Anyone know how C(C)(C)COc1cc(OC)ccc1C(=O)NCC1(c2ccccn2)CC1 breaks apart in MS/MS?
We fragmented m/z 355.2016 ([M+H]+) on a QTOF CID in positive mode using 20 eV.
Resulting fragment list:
207.103(1.00) C12H15O3+; 355.203(0.85) C21H27N2O3+; 149.061(0.06) C9H9O2+; 151.040(0.05) C8H7O3+; 179.107(0.03) C11H15O2+; 132.082(0.02) C9H10N+
Ion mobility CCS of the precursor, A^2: 188.5
